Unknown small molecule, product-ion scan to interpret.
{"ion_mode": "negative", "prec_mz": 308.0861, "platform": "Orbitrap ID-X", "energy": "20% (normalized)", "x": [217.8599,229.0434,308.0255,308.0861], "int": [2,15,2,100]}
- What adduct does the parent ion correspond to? [M-H]-
- Which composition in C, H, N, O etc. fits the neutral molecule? C17H15N3OS
- Structure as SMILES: c1ccc(C(=O)NCc2ccc(-c3nc(C)cs3)cc2)cn1
- Name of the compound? N-{[4-(4-METHYL-1,3-THIAZOL-2-YL)PHENYL]METHYL}PYRIDINE-3-CARBOXAMIDE
